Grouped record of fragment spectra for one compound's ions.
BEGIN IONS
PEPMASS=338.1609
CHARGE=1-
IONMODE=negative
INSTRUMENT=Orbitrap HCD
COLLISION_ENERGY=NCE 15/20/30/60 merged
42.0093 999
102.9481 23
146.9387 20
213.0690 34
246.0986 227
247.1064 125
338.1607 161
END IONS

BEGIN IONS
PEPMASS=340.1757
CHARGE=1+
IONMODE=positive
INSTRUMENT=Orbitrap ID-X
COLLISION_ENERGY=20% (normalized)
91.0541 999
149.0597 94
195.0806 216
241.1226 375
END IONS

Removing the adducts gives 339.1682 from 338.1609 as [M-H]-; 339.1684 from 340.1757 as [M+H]+.
{"formula": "C18H21N5O2", "fragments": "from the [M-H]- precursor, 247.1064 C11H13N5O2-, 246.0986 C11H12N5O2-", "smiles": "CCOc1cc(CNc2nnnn2C)ccc1OCc1ccccc1"}
